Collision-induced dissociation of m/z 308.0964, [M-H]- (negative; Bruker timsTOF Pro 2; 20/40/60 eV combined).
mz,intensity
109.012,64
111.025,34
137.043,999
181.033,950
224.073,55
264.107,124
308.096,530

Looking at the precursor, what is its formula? C15H18NO4S-
Assign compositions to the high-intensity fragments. 264.107 C14H18NO2S-; 181.033 C9H9O2S-; 137.043 C8H9S-; 109.012 C6H5S-
State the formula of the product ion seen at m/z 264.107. C14H18NO2S-
Name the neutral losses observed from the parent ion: CO2 (carbon dioxide) to 264.107
Give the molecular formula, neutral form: C15H19NO4S
How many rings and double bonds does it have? 7
Notes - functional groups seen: carboxylic acid, amide, morpholine, thiophene
Q: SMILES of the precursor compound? O=C(O)CC1CN(C(=O)c2csc3c2CCCC3)CCO1
